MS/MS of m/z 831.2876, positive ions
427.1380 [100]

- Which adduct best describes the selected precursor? [2M+Na]+
- How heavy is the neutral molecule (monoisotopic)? 404.1485
- Neutral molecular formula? C22H20N4O4
- Can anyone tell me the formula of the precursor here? C44H40N8NaO8+
- Major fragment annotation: 427.1380 C22H20N4NaO4+
- MS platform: Bruker timsTOF Pro 2
- Collision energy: 20/40/60 eV combined
- CCS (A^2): 274.6
